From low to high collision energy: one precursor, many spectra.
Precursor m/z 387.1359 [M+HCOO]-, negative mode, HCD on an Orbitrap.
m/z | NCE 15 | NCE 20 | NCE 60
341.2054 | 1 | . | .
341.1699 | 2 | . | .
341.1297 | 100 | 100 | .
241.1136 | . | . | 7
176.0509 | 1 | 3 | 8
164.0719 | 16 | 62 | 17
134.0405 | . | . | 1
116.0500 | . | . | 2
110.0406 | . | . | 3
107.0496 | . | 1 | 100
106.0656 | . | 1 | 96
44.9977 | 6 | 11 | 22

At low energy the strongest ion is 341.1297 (C19H18FN2O3-), but at high energy 107.0496 (C7H7O-) outgrows it.
Which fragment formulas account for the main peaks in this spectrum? 341.1297 C19H18FN2O3-; 164.0719 C9H10NO2-; 107.0496 C7H7O-; 106.0656 C7H8N-. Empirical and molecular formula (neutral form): C19H19FN2O3. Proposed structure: Cc1ccccc1OCC(=O)NC1CC(=O)N(c2ccc(F)cc2)C1.
